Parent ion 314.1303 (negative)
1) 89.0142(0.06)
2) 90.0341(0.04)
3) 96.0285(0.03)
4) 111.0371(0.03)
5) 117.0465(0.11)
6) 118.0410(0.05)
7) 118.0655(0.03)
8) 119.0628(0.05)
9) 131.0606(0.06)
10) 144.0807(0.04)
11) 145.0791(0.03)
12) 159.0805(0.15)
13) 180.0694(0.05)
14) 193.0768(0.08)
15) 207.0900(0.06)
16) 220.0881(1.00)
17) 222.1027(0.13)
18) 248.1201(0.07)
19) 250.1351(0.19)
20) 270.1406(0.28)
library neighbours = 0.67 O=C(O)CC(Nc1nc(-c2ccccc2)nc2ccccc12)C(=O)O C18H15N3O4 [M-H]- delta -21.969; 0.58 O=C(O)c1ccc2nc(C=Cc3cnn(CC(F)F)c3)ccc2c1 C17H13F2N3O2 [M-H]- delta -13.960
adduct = [M-H]-
formula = C17H18FN3O2
groups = carboxylic acid; tertiary amine; benzene ring; pyridine; piperazine; aryl fluoride
smiles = O=C(O)c1ccc(CN2CCN(c3ncccc3F)CC2)cc1
name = 4-{[4-(3-fluoropyridin-2-yl)piperazin-1-yl]methyl}benzoic acid
instrument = Bruker timsTOF Pro 2
collision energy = 40 eV
ccs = 190.3
